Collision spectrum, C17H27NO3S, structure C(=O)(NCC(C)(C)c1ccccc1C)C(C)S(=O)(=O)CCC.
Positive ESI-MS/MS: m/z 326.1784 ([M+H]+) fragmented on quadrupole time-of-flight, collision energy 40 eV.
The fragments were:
{"data": [[105.0702, 100], [127.0996, 13, "C7H13NO+"], [112.0761, 12], [119.0860, 7, "C9H11+"], [72.0810, 4, "C4H10N+"], [103.0546, 4], [163.0430, 3, "C6H11O3S+"], [77.0392, 3, "C6H5+"], [109.0885, 3, "C7H11N+"], [79.0547, 3, "C6H7+"]]}
CCS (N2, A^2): 173.8
